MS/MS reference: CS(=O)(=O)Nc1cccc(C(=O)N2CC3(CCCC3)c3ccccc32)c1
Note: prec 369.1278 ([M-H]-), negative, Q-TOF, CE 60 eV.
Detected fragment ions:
289.1344 / 100 = C19H17N2O-, 169.0201 / 32 = C7H7NO2S-, 172.1127 / 19 = C12H14N-, 91.0421 / 9, 259.0865 / 8, 233.0724 / 6 = C15H9N2O-, 76.9690 / 5 = CHO2S-, 120.0450 / 5 = C7H6NO-, 90.0339 / 5 = C6H4N-, 291.1516 / 4 = C19H19N2O-, 170.0972 / 4 = C12H12N-, 246.0784 / 4 = C16H10N2O-
CCS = 188.8
